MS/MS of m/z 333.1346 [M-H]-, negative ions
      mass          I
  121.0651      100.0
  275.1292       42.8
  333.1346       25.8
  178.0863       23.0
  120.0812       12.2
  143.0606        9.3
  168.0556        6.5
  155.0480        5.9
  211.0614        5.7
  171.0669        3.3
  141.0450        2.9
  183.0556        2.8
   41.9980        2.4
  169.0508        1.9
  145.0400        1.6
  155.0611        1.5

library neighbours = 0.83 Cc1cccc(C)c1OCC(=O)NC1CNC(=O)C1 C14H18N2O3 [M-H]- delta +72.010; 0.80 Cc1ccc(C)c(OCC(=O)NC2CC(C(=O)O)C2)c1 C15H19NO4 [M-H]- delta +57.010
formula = C19H18N4O2
smiles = Cc1cc(C)cc(OCC(=O)NN=Cc2cnc3ccccc3n2)c1
instrument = Orbitrap ID-X
collision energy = NCE 30%
